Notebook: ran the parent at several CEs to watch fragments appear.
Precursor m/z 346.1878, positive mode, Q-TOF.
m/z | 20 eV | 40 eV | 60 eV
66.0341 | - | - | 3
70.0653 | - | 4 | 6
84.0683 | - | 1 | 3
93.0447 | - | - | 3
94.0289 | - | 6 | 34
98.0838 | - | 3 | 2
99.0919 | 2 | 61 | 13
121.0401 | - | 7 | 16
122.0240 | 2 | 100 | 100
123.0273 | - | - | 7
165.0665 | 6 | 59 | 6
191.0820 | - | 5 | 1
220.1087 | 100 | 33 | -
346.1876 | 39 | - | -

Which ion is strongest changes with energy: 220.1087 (C11H14N3O2+) at the low end, 122.0240 (C6H4NO2+) at the high end.
Ion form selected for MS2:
[M+H]+
Give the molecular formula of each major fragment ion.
220.1087 C11H14N3O2+; 165.0665 C8H9N2O2+; 122.0240 C6H4NO2+; 121.0401 C6H5N2O+; 99.0919 C5H11N2+; 94.0289 C5H4NO+
What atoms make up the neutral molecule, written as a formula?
C17H23N5O3
Best-matching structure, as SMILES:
CC(C)(C)c1nc(CN2CCN(C(=O)c3cccnc3O)CC2)no1
